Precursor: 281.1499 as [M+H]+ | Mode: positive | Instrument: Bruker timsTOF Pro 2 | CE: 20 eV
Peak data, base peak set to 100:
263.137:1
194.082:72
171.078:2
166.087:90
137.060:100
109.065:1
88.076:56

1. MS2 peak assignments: 194.082 C10H12NO3+, 166.087 C9H12NO2+, 137.060 C8H9O2+
2. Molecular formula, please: C14H20N2O4
3. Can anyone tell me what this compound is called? N-[2-(morpholin-4-yl)-2-oxoethyl]-3-(propan-2-yl)furan-2-carboxamide
4. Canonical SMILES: CC(C)c1ccoc1C(=O)NCC(=O)N1CCOCC1
